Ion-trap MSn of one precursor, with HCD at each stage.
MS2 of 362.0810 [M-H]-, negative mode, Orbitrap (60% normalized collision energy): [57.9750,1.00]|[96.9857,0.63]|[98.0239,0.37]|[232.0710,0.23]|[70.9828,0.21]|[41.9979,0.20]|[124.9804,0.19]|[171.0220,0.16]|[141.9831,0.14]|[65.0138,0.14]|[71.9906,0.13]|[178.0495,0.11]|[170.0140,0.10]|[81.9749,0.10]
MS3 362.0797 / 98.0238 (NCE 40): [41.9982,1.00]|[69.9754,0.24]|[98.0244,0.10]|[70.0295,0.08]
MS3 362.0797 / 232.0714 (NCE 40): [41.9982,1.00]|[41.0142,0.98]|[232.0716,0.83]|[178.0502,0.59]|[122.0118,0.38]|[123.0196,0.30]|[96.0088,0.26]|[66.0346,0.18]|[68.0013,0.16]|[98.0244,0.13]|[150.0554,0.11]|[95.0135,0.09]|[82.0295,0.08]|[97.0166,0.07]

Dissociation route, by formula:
C16H16N3O5S-, minus C12H12N2O3S gives C4H4NO2-
Deduce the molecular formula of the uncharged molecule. C16H17N3O5S. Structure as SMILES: CCOC(=O)c1csc(NC(=O)C2CC(=O)N(Cc3ccco3)C2)n1. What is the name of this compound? ethyl 2-({[1-(furan-2-ylmethyl)-5-oxopyrrolidin-3-yl]carbonyl}amino)-1,3-thiazole-4-carboxylate.
